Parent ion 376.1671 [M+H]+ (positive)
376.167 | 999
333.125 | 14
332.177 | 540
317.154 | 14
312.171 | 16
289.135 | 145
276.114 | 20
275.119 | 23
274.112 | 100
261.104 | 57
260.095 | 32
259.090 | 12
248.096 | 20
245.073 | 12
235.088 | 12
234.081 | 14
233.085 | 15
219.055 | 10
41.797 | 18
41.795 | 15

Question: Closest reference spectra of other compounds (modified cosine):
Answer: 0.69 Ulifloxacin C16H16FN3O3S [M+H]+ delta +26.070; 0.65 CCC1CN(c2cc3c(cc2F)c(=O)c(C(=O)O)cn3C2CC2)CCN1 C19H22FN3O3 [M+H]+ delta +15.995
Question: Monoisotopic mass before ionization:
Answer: 375.1594
Question: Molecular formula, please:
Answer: C19H22FN3O4
Question: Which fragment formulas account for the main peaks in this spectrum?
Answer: 332.177 C18H23FN3O2+; 289.135 C16H18FN2O2+; 274.112 C15H15FN2O2+; 261.104 C14H14FN2O2+; 260.095 C14H13FN2O2+
Question: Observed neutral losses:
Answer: CO2 (carbon dioxide) to 332.177
Question: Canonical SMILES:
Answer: COc1c(N2CCNC(C)C2)c(F)cc2c(=O)c(C(=O)O)cn(C3CC3)c12
Question: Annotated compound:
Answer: Gatifloxacin
Question: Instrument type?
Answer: Orbitrap ID-X
Question: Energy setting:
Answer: NCE 20
